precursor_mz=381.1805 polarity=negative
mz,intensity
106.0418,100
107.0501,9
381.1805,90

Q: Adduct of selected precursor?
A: [M-H]-
Q: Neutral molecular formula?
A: C22H26N2O4
Q: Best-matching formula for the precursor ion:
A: C22H25N2O4-
Q: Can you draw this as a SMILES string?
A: CCOc1ccc(CC(=O)Nc2ccc(N3CCCCC3=O)c(OC)c2)cc1
Q: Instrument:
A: Orbitrap ID-X, MSn scans merged into one pseudo-MS2
Q: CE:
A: merged NCE 20/40/45/60
